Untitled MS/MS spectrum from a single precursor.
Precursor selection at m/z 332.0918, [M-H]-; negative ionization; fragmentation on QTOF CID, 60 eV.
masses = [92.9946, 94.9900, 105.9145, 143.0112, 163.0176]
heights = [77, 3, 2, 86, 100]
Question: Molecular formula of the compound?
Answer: C15H15F4NO3
Question: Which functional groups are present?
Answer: carboxylic acid, amide, benzene ring, trifluoromethyl, aryl fluoride
Question: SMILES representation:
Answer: O=C(NC1CCC(C(=O)O)CC1)c1ccc(F)c(C(F)(F)F)c1
